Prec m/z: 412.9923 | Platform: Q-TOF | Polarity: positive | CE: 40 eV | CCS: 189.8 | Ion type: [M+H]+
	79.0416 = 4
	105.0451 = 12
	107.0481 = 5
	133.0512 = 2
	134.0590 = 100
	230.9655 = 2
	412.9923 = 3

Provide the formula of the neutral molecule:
C14H13BrN4O4S
Elucidated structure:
COc1cc(Br)c(S(=O)(=O)Nc2ccc3[nH]nnc3c2)cc1OC
Identified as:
N-(1H-1,2,3-benzotriazol-5-yl)-2-bromo-4,5-dimethoxybenzene-1-sulfonamide
